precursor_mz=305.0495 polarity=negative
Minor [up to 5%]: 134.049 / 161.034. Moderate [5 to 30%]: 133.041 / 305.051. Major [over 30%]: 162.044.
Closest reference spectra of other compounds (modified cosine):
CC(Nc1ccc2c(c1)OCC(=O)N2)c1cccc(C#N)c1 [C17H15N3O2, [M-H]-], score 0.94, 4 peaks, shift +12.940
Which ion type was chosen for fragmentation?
[M-H]-
Which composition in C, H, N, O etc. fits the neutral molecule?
C15H12ClFN2O2
Report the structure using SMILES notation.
O=C1COc2cc(NCc3ccc(F)c(Cl)c3)ccc2N1
Compound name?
7-{[(3-chloro-4-fluorophenyl)methyl]amino}-3,4-dihydro-2H-1,4-benzoxazin-3-one
Instrument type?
Bruker timsTOF Pro 2
Energy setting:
stepped 20/40/60 eV
CCS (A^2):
176.1
